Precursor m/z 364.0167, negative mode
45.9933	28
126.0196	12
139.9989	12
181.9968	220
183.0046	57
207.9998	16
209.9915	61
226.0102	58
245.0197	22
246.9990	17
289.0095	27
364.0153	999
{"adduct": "[M-H]-", "formula": "C12H7N5O9", "precursor_ion": "C12H6N5O9-", "fragments": "226.0102 C7H4N3O6-; 183.0046 C6H3N2O5-; 181.9968 C6H2N2O5-", "rdbe": "12", "groups": "amide; phenol; nitro; benzene ring; furan", "smiles": "O=C(NN=Cc1ccc([N+](=O)[O-])o1)c1cc([N+](=O)[O-])cc([N+](=O)[O-])c1O", "name": "Nifursol", "instrument": "Orbitrap ID-X", "collision_energy": "NCE 20"}
